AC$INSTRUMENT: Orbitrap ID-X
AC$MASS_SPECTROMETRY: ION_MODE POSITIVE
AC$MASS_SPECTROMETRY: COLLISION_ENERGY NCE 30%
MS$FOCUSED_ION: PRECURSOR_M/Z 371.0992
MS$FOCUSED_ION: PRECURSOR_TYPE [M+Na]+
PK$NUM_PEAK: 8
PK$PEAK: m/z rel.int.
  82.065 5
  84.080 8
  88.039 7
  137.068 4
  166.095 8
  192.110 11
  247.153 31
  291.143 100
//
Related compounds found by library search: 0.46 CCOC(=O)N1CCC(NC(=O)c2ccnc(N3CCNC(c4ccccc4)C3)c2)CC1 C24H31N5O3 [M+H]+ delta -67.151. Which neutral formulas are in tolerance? C12H20N4O6S (-1.1 ppm), C12H18ClFN6O3 (-3.8 ppm), C13H21N2O7P (+3.9 ppm); 49 CHNOPSFCl formulas within 5 ppm. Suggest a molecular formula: C12H20N4O6S. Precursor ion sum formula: C12H20N4NaO6S+. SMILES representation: O=C(NC1CCNCC1)C1CCC2CN1C(=O)N2OS(=O)(=O)O. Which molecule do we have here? Relebactam.
